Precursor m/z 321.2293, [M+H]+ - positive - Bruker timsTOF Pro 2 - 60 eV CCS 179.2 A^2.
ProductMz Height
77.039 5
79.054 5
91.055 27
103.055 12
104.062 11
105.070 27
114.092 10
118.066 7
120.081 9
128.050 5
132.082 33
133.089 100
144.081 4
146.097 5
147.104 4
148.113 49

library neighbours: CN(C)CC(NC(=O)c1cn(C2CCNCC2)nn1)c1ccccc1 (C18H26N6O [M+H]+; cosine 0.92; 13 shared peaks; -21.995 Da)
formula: C17H28N4O2
fragments: 148.113 C10H14N+, 133.089 C9H11N+, 132.082 C9H10N+
smiles: CC(C)C(=O)NCCNC(=O)NC(CN(C)C)c1ccccc1
